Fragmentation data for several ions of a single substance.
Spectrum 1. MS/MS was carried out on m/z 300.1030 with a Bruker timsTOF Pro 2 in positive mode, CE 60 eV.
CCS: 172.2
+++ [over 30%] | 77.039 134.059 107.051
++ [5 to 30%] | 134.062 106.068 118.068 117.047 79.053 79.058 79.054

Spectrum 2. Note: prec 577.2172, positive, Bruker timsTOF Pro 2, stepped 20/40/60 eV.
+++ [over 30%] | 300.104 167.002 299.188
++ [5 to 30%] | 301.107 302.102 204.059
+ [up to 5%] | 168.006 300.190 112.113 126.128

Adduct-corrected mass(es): 277.1138 from 300.1030 as [M+Na]+; 277.1140 from 577.2172 as [2M+Na]+.
{"formula": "C15H19NO2S", "fragments": "from the [M+Na]+ precursor, 79.054 C6H7+; 77.039 C6H5+", "smiles": "Cc1cc(CS(=O)Cc2ccc(C(C)C)cc2)no1"}
